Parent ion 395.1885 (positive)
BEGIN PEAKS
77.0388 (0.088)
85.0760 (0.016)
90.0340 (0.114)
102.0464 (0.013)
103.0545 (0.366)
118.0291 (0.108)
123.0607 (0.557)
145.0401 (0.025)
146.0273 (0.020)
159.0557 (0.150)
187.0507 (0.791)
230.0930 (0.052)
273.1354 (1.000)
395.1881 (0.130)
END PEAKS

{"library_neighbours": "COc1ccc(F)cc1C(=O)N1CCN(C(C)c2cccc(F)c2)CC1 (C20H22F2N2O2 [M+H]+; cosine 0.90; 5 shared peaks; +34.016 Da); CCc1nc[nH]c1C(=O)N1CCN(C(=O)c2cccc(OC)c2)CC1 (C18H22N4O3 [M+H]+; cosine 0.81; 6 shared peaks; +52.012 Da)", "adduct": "[M+H]+", "candidate_formulas": "C22H23FN4O2 (+1.8 ppm), C18H28F2O7 (+2.3 ppm), C15H28FN4O5P (+7.8 ppm), C21H31ClN2OS (-8.5 ppm), C14H30F4N4S2 (-9.1 ppm); 98 CHNOPSFCl formulas within 10 ppm", "formula": "C22H23FN4O2", "fragments": "273.1354 C14H17N4O2+; 187.0507 C10H7N2O2+; 159.0557 C9H7N2O+; 123.0607 C8H8F+; 118.0291 C7H4NO+; 103.0545 C8H7+; 90.0340 C6H4N+; 77.0388 C6H5+", "diagnostic_ions": "77.0388 = phenyl", "smiles": "Cc1nnc(-c2cccc(C(=O)N3CCN(C(C)c4cccc(F)c4)CC3)c2)o1", "instrument": "Bruker timsTOF Pro 2", "collision_energy": "20/40/60 eV combined", "ccs": "201.0"}
